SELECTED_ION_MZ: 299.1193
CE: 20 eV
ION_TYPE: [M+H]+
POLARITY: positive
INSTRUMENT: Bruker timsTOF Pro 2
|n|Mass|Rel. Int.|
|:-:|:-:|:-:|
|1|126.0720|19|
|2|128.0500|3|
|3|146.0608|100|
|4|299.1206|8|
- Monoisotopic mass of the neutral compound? 298.1118
- So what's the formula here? C17H15FN2O2
- Structure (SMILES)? N1C(=O)CC(C(=O)N(C)c2ccccc2F)c2ccccc21
